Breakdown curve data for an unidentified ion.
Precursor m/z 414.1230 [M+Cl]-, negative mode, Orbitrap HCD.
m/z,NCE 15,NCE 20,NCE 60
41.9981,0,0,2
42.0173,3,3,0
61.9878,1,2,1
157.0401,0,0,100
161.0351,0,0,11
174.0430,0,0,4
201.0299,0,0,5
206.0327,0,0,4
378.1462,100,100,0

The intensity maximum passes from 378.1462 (C21H20N3O4-) at low energy to 157.0401 (C9H5N2O-) at high energy.
1. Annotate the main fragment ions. 378.1462 C21H20N3O4-; 161.0351 C8H5N2O2-; 157.0401 C9H5N2O-
2. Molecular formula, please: C21H21N3O4
3. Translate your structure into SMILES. COc1ccc(C2CCCN2C(=O)Cn2c(=O)[nH]c3ccccc3c2=O)cc1
